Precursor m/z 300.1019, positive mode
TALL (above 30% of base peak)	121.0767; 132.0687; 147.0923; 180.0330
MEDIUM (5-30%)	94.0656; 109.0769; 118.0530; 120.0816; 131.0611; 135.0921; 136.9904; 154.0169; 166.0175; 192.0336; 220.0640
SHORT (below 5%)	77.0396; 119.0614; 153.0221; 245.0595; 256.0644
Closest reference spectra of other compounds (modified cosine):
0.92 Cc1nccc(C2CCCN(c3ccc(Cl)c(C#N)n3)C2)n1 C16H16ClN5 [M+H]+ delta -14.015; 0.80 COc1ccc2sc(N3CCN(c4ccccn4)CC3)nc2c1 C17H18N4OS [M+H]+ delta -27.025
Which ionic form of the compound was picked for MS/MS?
[M+H]+
Candidate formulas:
C10H11F2N7O2 (+1.3 ppm), C15H14ClN5 (+2.8 ppm), C14H15F2NO4 (-7.7 ppm), C12H20ClF2NOS (+8.0 ppm); 43 CHNOPSFCl formulas within 10 ppm
State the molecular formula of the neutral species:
C15H14ClN5
How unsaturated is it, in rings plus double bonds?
11
Any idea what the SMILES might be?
n1c(N2CCCC(c3ccncn3)C2)ccc(Cl)c1C#N
Which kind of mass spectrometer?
Bruker timsTOF Pro 2
Collision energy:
40 eV
CCS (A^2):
163.8
